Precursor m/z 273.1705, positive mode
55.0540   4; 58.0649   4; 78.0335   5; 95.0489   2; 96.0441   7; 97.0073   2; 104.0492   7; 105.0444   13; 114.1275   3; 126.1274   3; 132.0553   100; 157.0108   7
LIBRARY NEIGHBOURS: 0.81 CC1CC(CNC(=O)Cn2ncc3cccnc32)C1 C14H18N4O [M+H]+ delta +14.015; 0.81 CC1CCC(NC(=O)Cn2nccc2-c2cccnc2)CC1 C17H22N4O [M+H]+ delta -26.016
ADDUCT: [M+H]+
NEUTRAL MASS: 272.1637
FORMULA: C15H20N4O
FRAGMENTS: 132.0553 C7H6N3+; 96.0441 C5H6NO+; 78.0335 C5H4N+; 58.0649 C3H8N+; 55.0540 C4H7+
GROUPS: amide, pyridine, pyrazole, long alkyl chain
SMILES: c1nn(CC(=O)N2CCCCCCC2)c2ncccc12
INSTRUMENT: Orbitrap ID-X
COLLISION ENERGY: NCE 60%
